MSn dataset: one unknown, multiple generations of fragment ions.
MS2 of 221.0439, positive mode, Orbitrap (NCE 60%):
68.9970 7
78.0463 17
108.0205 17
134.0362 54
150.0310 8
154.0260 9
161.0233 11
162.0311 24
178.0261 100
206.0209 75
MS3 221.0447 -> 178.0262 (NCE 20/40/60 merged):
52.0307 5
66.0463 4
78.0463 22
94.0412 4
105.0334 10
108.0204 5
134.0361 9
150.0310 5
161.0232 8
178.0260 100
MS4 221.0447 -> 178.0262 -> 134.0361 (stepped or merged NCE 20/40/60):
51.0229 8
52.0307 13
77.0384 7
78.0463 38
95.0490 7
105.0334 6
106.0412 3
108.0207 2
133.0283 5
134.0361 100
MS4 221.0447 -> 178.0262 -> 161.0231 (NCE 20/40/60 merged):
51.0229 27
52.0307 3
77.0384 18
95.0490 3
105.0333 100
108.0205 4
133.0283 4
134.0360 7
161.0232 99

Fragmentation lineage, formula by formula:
C11H9O5+ -(C2H3O)-> C9H6O4+ -(CO2)-> C8H6O2+
C11H9O5+ -(C2H3O)-> C9H6O4+ -(HO)-> C9H5O3+
{"adduct": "[M+H]+", "formula": "C11H8O5", "smiles": "c1(=O)cc(C(=O)O)oc2cccc(OC)c12", "name": "5-METHOXY-4-OXO-4H-CHROMENE-2-CARBOXYLIC ACID"}
